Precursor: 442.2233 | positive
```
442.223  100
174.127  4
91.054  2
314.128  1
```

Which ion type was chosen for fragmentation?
[M+H]+
Which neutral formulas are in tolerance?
C18H37ClN3O5P (+0.2 ppm), C26H27N5O2 (-1.0 ppm), C19H33F2NO8 (-3.2 ppm); 51 CHNOPSFCl formulas within 5 ppm
Give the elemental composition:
C26H27N5O2
What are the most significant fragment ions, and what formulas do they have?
174.127 C12H16N+
Functional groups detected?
amide, tertiary amine, benzene ring, pyridine, piperidine, imidazole
What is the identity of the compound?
N-(1-BENZYLPIPERIDIN-4-YL)-2-{2-OXO-3-PHENYL-1H,2H,3H-IMIDAZO[4,5-B]PYRIDIN-1-YL}ACETAMIDE
Output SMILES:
O=C(Cn1c(=O)n(-c2ccccc2)c2ncccc21)NC1CCN(Cc2ccccc2)CC1
MS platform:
Orbitrap ID-X
Collision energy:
20% (normalized)
